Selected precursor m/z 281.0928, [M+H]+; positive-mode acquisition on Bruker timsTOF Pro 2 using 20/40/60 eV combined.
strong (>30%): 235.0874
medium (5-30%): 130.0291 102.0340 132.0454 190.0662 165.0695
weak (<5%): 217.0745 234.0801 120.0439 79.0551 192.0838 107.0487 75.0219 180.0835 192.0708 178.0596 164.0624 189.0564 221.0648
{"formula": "C16H12N2O3", "smiles": "N#Cc1cccc(C(=O)Nc2cccc(CC(=O)O)c2)c1"}
